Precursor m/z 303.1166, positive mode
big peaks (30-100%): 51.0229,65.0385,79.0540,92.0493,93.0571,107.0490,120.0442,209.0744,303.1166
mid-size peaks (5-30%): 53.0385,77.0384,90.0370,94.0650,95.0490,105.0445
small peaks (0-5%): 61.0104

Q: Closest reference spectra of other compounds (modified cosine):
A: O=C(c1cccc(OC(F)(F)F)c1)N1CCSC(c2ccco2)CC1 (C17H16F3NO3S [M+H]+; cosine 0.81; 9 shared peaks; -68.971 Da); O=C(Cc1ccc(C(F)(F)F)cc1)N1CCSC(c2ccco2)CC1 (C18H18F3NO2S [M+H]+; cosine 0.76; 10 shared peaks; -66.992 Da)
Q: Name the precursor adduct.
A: [M+H]+
Q: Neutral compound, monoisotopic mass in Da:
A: 302.1089
Q: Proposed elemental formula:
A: C16H18N2O2S
Q: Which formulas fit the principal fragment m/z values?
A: 209.0744 C10H13N2OS+; 120.0442 C7H6NO+; 107.0490 C7H7O+; 93.0571 C6H7N+; 79.0540 C6H7+
Q: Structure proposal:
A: O=C(Cc1cccnc1)N1CCSC(c2ccco2)CC1
Q: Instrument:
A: Orbitrap ID-X, MSn scans merged into one pseudo-MS2
Q: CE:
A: merged NCE 20/30/40/60
